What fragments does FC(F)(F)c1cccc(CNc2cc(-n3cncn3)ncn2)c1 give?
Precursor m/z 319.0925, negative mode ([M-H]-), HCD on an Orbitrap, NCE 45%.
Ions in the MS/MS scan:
strong (>30%): 68.0248 [C2H2N3-] 319.0916 [C14H10F3N6-] 119.0357 145.0264
medium (5-30%): 292.0809 146.0465 [C6H4N5-] 159.0417 [C6H3N6-] 105.0327 92.0248 [C4H2N3-] 133.0388 65.0140 250.0589 [C12H7F3N3-] 263.0541
weak (<5%): 272.0745 223.0481
